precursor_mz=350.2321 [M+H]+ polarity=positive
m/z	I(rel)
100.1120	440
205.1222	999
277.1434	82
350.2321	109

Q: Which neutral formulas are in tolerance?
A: C15H32ClN5O2 (+1.1 ppm), C20H31NO4 (-1.4 ppm), C21H32FNS (+2.5 ppm); 9 CHNOPSFCl formulas within 5 ppm
Q: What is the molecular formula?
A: C20H31NO4
Q: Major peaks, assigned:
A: 277.1434 C16H21O4+; 205.1222 C13H17O2+; 100.1120 C6H14N+
Q: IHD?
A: 6
Q: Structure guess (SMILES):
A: CCN(CC)CCOC(=O)C1(c2ccc(OC)c(OC)c2)CCCC1
Q: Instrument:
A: Orbitrap ID-X
Q: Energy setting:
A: 30% (normalized)
